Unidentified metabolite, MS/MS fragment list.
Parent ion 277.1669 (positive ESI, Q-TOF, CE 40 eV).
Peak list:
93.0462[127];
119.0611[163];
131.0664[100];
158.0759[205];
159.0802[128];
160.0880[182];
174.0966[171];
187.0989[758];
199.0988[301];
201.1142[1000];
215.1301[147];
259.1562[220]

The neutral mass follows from [M+H]+ as 277.1669 - 1.0073 = 276.1596 Da.
Of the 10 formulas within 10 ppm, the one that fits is C14H20N4O2 (+3.6 ppm, RDBE 7).
How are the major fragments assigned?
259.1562 C14H19N4O+, loss of water (H2O)
201.1142 C11H13N4+, loss of C3H8O2
199.0988 C11H11N4+, loss of C3H10O2
187.0989 C10H11N4+, loss of C4H10O2
160.0880 C9H10N3+, loss of C5H11NO2
Compound: OCCCN(CCO)c1cccc(-n2cc(C)cn2)n1; Formula: C14H20N4O2
Isomers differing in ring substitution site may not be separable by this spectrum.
